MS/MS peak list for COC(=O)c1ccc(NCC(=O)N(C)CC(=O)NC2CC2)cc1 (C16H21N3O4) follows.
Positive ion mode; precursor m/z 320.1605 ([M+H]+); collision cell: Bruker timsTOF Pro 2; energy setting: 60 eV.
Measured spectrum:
strong (>30%): 104.0485 [C7H6N+] 164.0718 [C9H10NO2+]
medium (5-30%): 72.0441 [C3H6NO+] 75.0235 [C6H3+] 77.0392 [C6H5+] 91.0542 [C7H7+] 103.0167 [C7H3O+] 105.0571 [C7H7N+] 119.0145 [C7H3O2+] 132.0455 [C8H6NO+] 135.0434 [C8H7O2+]
weak (<5%): 135.0681 [C8H9NO+]
CCS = 180.9
